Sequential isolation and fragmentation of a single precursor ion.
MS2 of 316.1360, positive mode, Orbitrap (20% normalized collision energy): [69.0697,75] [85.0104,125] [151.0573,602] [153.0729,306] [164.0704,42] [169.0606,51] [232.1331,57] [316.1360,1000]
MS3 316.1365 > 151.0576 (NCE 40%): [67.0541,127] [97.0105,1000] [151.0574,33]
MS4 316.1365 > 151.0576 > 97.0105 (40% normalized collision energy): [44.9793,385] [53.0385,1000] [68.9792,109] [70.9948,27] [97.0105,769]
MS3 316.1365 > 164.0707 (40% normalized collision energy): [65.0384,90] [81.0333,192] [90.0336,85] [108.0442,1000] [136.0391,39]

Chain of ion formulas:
C18H22NO2S+ -(C9H11NO2)-> C9H11S+ -(C4H6)-> C5H5S+
C18H22NO2S+ -(C9H12S)-> C9H10NO2+
Adduct: [M+H]+
Formula: C18H21NO2S
Smiles: CCOc1ccc(NC(=O)C2(c3cccs3)CCCC2)cc1
